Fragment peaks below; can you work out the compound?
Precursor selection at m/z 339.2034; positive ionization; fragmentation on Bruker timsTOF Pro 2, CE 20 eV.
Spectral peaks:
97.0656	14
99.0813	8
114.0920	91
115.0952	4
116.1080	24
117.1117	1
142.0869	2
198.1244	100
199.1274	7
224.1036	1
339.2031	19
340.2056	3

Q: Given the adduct [M+H]+, what is the neutral mass? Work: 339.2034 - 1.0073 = 338.1961 Da.
26 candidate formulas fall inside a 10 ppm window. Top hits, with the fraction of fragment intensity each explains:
C16H26N4O4 +2.1 ppm, 94%
C10H27N8O3P +5.2 ppm, 97%
C11H24F2N8O2 -8.6 ppm, 97%
Coverage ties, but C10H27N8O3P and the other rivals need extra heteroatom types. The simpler C16H26N4O4 is right (+2.1 ppm; RDBE 6).
Fragment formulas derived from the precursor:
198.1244 C9H16N3O2+, loss of C7H11NO2
116.1080 C6H14NO+, loss of C10H13N3O3
114.0920 C6H12NO+, loss of C10H15N3O3
99.0813 C6H11O+, loss of C10H16N4O3
97.0656 C6H9O+, loss of C10H18N4O3
Here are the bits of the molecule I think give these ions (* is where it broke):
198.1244 *NC(c1nc(C)no1)C1CCOCC1
116.1080 *NC(C)C1CCCO1
114.0920 *NC(C)C1CCCO1
99.0813 *C(C)C1CCCO1
Match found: C16H26N4O4 / Cc1noc(C(NC(=O)NC(C)C2CCCO2)C2CCOCC2)n1
